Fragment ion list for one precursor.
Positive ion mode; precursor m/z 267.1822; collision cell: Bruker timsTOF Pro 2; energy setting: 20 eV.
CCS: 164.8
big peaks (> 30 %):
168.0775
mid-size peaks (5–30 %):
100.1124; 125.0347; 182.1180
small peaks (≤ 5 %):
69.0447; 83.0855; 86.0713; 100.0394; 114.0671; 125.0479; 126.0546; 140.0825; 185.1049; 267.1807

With [M+H]+ as the ion type, we get M = 267.1822 - 1.0073 = 266.1749.
Tolerance 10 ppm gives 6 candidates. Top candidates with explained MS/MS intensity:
C10H23FN4O3 -1.9 ppm, 20%
C13H22N4O2 +2.4 ppm, 100%
C11H27N2O3P -3.8 ppm, 79%
C12H27ClN2O2 -4.4 ppm, 75%
C8H23ClN8 +5.6 ppm, 95%
m/z 140.0825: C6H10N3O+ (C13H22N4O2); unassigned (C8H23ClN8).
Top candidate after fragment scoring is C13H22N4O2 at +2.4 ppm with RDBE 5.
Explained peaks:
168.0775 C7H10N3O2+, loss of C6H13N
125.0347 C5H5N2O2+, loss of C8H18N2
100.1124 C6H14N+, loss of C7H9N3O2
Proposed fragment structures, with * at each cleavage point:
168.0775 *C(=O)CCc1nc(N(C)C)no1
125.0347 *C(=O)CCc1nc(*)no1
100.1124 *NC1(C(C)C)CC1
Output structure CN(C)c1noc(CCC(=O)NC2(C(C)C)CC2)n1, formula C13H22N4O2.
